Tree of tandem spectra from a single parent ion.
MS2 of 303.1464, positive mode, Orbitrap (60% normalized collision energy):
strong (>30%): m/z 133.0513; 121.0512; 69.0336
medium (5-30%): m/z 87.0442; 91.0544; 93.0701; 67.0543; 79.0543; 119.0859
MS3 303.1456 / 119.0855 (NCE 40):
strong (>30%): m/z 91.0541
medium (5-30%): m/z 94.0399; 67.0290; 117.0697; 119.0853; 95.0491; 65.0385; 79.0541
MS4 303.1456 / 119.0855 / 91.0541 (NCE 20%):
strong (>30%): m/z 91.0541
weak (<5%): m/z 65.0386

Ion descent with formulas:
C15H19N4O3+, minus C6H8N4O3 gives C9H11+, minus C2H4 gives C7H7+
{"adduct": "[M+H]+", "formula": "C15H18N4O3", "smiles": "N#Cc1cncnc1N1CCC(C2CCC(C(=O)O)O2)CC1"}
